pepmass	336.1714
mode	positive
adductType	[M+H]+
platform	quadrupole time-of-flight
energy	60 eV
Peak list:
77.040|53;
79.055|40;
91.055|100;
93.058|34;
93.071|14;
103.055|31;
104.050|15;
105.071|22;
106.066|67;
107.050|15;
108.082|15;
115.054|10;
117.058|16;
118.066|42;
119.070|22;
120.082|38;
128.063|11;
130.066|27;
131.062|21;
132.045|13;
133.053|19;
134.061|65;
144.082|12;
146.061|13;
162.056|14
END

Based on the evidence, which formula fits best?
C20H21N3O2
Major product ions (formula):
134.061 C8H8NO+; 118.066 C8H8N+; 106.066 C7H8N+; 91.055 C7H7+; 77.040 C6H5+
Substructures:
amide; benzene ring; imidazole
Compound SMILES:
c1cc(Cn2cnc3ccccc32)cc(NC(=O)COCC2CC2)c1
